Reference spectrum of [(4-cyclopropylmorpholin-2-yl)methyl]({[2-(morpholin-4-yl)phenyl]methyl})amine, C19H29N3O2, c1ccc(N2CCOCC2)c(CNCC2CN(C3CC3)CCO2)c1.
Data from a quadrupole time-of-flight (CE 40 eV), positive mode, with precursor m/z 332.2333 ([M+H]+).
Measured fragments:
91.055 -> 24
117.058 -> 36
118.066 -> 103
120.082 -> 54
131.074 -> 42
132.081 -> 42
133.089 -> 48
134.096 -> 38
146.097 -> 301
148.113 -> 266
176.108 -> 999
Collision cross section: 182.2
